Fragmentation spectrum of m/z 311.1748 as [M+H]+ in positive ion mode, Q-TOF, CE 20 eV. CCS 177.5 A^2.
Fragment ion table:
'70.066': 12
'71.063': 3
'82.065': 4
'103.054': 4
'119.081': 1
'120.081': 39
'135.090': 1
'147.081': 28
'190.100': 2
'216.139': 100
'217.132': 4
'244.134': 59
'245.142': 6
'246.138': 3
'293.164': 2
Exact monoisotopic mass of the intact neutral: 310.1681
Deduce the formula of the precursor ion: C19H23N2O2+
Assign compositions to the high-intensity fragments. 244.134 C15H18NO2+; 216.139 C14H18NO+; 147.081 C10H11O+; 120.081 C8H10N+; 70.066 C4H8N+
Give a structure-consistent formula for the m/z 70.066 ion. C4H8N+
From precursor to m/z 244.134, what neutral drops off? C4H5N
Diagnostic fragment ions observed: 70.066 = pyrrolinium (proline/pyrrolidine immonium)
Identify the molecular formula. C19H22N2O2
How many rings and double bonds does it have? 10
What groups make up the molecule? amide, benzene ring, pyrrolidine
SMILES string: O=C(COc1ccc2c(c1)CCC2)N1CCCC1c1ccc[nH]1
